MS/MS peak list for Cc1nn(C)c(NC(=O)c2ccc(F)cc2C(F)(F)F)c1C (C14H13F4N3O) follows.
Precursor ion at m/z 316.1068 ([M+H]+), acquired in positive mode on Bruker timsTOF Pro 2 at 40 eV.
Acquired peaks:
MAJOR, > 30 %	191.012
MODERATE, 5–30 %	163.017	296.101
MINOR, ≤ 5 %	126.103	127.088	276.095
